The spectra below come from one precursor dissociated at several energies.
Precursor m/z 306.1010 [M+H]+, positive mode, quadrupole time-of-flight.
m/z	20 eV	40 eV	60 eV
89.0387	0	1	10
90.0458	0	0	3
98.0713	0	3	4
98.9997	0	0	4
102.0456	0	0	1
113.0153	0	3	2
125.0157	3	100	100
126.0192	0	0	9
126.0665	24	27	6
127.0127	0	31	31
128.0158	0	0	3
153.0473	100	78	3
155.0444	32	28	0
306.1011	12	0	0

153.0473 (C9H10Cl+) dominates at low energy and 125.0157 (C7H6Cl+) at high energy.
Formula	C15H16ClN3O2
Smiles	Cn1ccnc(NC(=O)C(C)(C)c2cccc(Cl)c2)c1=O
